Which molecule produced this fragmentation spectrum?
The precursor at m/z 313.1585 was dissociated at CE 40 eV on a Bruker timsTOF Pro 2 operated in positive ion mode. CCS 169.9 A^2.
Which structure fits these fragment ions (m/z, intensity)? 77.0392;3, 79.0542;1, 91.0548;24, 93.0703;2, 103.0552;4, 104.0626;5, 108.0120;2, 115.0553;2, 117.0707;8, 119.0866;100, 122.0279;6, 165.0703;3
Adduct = [M+H]+
Formula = C15H24N2O3S
Smiles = CCNC(=O)CN(CC)S(=O)(=O)c1c(C)cc(C)cc1C
Name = N-ethyl-2-(N-ethyl-2,4,6-trimethylbenzenesulfonamido)acetamide
